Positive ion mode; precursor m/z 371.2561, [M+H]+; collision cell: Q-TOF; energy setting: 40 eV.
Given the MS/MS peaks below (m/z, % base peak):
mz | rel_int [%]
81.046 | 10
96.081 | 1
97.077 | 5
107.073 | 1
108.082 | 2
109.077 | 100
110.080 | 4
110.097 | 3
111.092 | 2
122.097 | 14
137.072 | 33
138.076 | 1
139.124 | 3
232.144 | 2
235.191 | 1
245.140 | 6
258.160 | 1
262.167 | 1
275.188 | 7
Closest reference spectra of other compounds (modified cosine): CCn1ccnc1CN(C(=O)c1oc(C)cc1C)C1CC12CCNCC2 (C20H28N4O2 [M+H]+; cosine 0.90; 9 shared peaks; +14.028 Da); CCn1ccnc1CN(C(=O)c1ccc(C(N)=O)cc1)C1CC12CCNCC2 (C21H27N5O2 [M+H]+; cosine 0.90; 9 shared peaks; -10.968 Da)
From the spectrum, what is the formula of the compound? C20H30N6O
Give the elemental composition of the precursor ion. C20H31N6O+
Translate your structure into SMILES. CCCc1cc(C(=O)N(Cc2nccn2CC)C2CC23CCNCC3)[nH]n1
